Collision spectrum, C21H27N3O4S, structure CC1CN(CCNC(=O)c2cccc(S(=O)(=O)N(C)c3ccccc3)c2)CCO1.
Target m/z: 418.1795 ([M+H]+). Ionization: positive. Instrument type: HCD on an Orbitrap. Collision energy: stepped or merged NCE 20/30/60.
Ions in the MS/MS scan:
BEGIN PEAKS
- 102.0911 (115)
- 104.0255 (49)
- 105.0333 (25)
- 106.0649 (127)
- 107.0727 (562)
- 128.1068 (45)
- 147.0678 (1000)
- 179.0578 (237)
- 248.1523 (34)
- 317.0957 (757)
- 418.1794 (325)
END PEAKS
